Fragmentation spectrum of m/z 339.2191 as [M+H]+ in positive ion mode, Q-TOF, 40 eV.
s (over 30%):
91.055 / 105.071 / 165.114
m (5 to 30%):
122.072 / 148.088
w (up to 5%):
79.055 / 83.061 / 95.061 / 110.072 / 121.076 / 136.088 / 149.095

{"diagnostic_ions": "91.055 = benzyl/tropylium", "formula": "C20H26N4O", "smiles": "CC(C)C(Cc1ccccc1)C(=O)N1CCN(c2cccnn2)CC1"}
